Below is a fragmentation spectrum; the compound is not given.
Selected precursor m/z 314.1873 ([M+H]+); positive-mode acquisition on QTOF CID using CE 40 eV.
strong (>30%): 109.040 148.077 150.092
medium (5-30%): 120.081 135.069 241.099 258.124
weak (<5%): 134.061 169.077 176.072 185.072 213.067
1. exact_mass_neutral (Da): 313.1790
2. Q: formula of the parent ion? C18H24N3O2+
3. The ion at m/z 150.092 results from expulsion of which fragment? C9H12N2O
4. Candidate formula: C18H23N3O2
5. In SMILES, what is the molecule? c12ccc(C)cc1OCCN2C(=O)c1cnn(C(C)(C)C)c1C
6. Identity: 4-(1-tert-butyl-5-methyl-1H-pyrazole-4-carbonyl)-7-methyl-3,4-dihydro-2H-1,4-benzoxazine
